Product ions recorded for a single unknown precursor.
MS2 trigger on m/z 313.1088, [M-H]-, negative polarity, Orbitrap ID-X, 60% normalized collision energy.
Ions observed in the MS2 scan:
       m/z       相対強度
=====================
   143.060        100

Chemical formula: C19H14N4O
Report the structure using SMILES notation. O=C(Nc1ccc2ncccc2c1)Nc1ccc2ncccc2c1
Compound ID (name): 1,3-Di-6-quinolylurea
